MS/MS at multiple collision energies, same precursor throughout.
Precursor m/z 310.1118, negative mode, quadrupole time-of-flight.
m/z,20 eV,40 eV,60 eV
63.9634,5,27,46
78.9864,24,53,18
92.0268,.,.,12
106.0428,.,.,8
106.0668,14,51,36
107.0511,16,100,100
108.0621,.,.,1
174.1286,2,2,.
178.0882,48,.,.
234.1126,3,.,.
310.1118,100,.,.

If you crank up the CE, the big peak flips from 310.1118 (C15H20NO4S-) to 107.0511 (C7H7O-).
Note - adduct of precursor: [M-H]-
Identify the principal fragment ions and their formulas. 178.0882 C10H12NO2-, 107.0511 C7H7O-, 106.0668 C7H8N-, 92.0268 C6H4O-, 78.9864 CH3O2S-, 63.9634 O2S-
Candidate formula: C15H21NO4S
What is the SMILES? Cc1cccc(OC(C)C(=O)NC2(C)CCS(=O)(=O)C2)c1
